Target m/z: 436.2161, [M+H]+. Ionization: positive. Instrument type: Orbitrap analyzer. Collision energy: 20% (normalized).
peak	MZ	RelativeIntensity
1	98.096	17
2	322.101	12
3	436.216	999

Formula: C24H29N5OS
Name: N-(1-METHYLPIPERIDIN-4-YL)-1-{5-PHENYL-[1,3]THIAZOLO[5,4-B]PYRIDIN-2-YL}PIPERIDINE-4-CARBOXAMIDE
Smiles: CN1CCC(NC(=O)C2CCN(c3nc4ccc(-c5ccccc5)nc4s3)CC2)CC1
